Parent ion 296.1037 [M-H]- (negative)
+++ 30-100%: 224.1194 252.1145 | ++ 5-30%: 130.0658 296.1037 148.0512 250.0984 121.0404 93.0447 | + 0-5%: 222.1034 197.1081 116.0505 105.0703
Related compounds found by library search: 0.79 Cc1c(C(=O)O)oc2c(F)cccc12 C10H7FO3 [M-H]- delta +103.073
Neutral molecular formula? C16H15N3O3
Peak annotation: 252.1145 C15H14N3O-; 250.0984 C15H12N3O-; 224.1194 C14H14N3-; 222.1034 C14H12N3-; 148.0512 C7H6N3O-; 130.0658 C9H8N-; 121.0404 C6H5N2O-; 93.0447 C5H5N2-
Suggested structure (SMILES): Cc1cnc(C(=O)N2Cc3ccccc3CC2C(=O)O)cn1
Name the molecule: 2-(5-methylpyrazine-2-carbonyl)-1,2,3,4-tetrahydroisoquinoline-3-carboxylic acid
MS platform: Bruker timsTOF Pro 2
Which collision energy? 20 eV
Collision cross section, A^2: 173.8
